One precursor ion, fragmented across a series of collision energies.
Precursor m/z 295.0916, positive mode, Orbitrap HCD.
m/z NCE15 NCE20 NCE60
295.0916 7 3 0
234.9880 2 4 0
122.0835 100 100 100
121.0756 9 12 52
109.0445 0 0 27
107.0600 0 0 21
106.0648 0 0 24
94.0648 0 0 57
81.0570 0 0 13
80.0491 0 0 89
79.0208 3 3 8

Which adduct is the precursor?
[M+H-H2O]+
What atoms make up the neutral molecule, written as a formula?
C14H17FN2O3S
Enter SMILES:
Cc1cc(F)ccc1S(=O)(=O)NCC(O)c1cccn1C
